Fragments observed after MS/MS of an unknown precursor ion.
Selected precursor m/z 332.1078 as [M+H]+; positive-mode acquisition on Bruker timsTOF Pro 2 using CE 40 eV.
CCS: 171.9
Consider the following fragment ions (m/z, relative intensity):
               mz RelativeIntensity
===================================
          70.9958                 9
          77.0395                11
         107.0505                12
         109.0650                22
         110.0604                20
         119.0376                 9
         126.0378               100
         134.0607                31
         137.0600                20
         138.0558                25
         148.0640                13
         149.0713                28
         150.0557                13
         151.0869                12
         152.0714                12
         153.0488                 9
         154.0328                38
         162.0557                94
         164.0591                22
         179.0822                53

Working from [M+H]+: M = 332.1078 - 1.0073 = 331.1005 Da.
My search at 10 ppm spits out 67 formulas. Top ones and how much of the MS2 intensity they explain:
C9H17N9OS2 +2.3 ppm, 100%
C16H17N3O3S +4.4 ppm, 100%
C13H21N3O3S2 -5.8 ppm, 100%
Explained-intensity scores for C16H17N3O3S and C9H17N9OS2 are indistinguishable; the molecular formula is C16H17N3O3S (+4.4 ppm, RDBE 10).
Annotated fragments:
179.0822 C9H11N2O2+, loss of C7H7NOS
164.0591 C8H8N2O2+, loss of C8H10NOS
149.0713 C8H9N2O+, loss of C8H9NO2S
148.0640 C8H8N2O+, loss of C8H10NO2S
137.0600 C8H9O2+, loss of C8H9N3OS
126.0378 C6H8NS+, loss of C10H10N2O3
109.0650 C7H9O+, loss of C9H9N3O2S
Proposed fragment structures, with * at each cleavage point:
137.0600 *COc1ccc(OC)cc1
126.0378 *Cc1csc(CC)n1
109.0650 *c1ccc(OC)cc1
The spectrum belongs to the C16H17N3O3S compound CCc1nc(Cc2nc(COc3ccc(OC)cc3)no2)cs1.
